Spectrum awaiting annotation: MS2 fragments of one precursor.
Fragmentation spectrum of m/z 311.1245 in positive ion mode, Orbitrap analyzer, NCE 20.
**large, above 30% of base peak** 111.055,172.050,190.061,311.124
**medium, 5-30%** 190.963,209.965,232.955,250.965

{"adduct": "[M+H]+", "formula": "C15H14N6O2", "groups": "amide, benzene ring", "smiles": "Cc1noc(C2CN(C(=O)c3cnn(-c4ccccc4)n3)C2)n1"}
